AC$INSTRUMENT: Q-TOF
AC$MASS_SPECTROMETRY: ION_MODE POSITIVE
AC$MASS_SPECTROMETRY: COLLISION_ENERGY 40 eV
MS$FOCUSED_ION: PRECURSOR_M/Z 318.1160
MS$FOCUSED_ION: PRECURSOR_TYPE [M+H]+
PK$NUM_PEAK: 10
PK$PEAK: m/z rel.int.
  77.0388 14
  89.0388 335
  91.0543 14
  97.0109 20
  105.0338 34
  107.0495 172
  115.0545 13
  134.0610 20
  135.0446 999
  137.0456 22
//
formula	C17H19NO3S
groups	amide; alcohol; benzene ring; pyrrolidine; thiophene
smiles	O=C(c1cccc(CO)c1)N1CC(CO)C(c2ccsc2)C1
